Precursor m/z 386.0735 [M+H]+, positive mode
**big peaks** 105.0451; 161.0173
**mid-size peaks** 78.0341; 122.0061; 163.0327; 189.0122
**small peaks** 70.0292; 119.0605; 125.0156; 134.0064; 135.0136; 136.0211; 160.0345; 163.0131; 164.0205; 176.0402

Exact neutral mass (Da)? 385.0652. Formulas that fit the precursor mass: C18H21Cl2NO2S (-2.0 ppm), C19H16ClN3O2S (+2.7 ppm), C11H12ClF4N7O2 (-3.9 ppm), C13H18Cl2F5NO2 (+7.1 ppm), C10H23ClF2N3O2PS2 (+9.4 ppm); 175 CHNOPSFCl formulas within 10 ppm. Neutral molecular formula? C19H16ClN3O2S. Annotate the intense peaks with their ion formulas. 189.0122 C9H5N2OS+, 163.0327 C8H7N2S+, 161.0173 C8H5N2S+, 125.0156 C7H6Cl+, 78.0341 C5H4N+, 70.0292 C3H4NO+. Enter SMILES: O=C(c1cnc(-c2ccccn2)s1)N1CCOC(c2cccc(Cl)c2)C1. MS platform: Bruker timsTOF Pro 2. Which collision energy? 60 eV. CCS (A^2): 192.1.
